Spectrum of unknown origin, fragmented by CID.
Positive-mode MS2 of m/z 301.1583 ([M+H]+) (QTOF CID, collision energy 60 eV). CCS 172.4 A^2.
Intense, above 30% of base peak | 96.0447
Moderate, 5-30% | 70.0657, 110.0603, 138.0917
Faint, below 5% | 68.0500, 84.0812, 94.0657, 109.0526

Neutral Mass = 300.1508
Formula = C14H24N2O3S
Groups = tertiary amine; pyrrolidine
Smiles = CCCc1nc(C)c(CN2CCC(CS(C)(=O)=O)C2)o1
